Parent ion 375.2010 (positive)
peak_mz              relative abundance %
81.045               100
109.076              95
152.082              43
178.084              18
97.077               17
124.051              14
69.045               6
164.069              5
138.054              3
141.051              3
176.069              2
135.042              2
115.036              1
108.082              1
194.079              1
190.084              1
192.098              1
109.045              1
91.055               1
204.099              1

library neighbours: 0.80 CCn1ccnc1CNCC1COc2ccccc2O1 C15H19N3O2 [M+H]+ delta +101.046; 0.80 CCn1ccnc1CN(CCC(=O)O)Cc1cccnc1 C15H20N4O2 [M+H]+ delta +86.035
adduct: [M+H]+
formula: C17H25F3N4O2
smiles: CCn1cc(CNC(=O)N2CCC(C(F)(F)F)C3(CCOCC3)C2)cn1
instrument: Bruker timsTOF Pro 2
collision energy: 60 eV
ccs: 190.9
